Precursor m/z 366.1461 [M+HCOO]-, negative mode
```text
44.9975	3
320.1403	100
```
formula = C19H19N3O2
fragments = 320.1403 C19H18N3O2-
smiles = CC(C)Oc1ccc(C(=O)Nc2cccc(-c3ccn[nH]3)c2)cc1
instrument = Orbitrap ID-X
collision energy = 20% (normalized)
